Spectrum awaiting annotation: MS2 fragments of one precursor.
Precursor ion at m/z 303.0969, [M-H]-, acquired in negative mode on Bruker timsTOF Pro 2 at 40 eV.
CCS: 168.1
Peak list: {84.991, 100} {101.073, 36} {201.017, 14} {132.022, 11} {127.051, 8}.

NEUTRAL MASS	304.1035
PRECURSOR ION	C13H14F3N2O3-
FRAGMENTS	201.017 C9H4F3O2-; 101.073 C4H9N2O-; 84.991 CF3O-
FORMULA	C13H15F3N2O3
RDBE	6
SMILES	CC(C)(NC(=O)Cc1ccc(OC(F)(F)F)cc1)C(N)=O
